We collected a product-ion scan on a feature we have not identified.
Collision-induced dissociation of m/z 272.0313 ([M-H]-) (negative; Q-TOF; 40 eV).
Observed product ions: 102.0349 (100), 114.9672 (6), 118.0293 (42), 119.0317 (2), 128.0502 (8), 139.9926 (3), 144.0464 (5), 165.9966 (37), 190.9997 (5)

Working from [M-H]-: M = 272.0313 + 1.0073 = 273.0386 Da.
Accurate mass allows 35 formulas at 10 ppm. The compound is C10H9F2N3O2S (+0.8 ppm, 7 rings plus double bonds).
The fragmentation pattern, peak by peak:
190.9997 C7H5F2O2S-, loss of C3H3N3
114.9672 CHF2O2S-, loss of C9H7N3
These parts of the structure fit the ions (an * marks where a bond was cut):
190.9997 *c1ccc(S(=O)(=O)C(F)F)cc1
114.9672 *S(=O)(=O)C(F)F
We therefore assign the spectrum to O=S(=O)(c1ccc(Cn2ccnn2)cc1)C(F)F, a compound of formula C10H9F2N3O2S.
